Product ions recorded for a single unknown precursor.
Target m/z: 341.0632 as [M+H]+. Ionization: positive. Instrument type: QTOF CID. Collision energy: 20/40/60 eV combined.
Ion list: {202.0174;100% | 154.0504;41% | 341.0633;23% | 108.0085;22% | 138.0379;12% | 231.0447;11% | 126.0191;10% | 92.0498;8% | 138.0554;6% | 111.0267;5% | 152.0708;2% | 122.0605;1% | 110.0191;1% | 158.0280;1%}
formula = C14H16N2O4S2
groups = carboxylic acid; sulfonamide; thiophene
smiles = CCn1cc(S(=O)(=O)N2CCc3sccc3C2)cc1C(=O)O
